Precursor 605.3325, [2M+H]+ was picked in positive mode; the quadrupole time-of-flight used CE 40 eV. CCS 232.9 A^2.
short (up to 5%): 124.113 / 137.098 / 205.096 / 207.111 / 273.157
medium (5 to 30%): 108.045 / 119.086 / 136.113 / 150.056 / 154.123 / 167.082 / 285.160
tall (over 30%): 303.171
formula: C17H22N2O3
smiles: O=C(CCc1ccc(=O)[nH]c1)NCC12CC1COC21CCC1
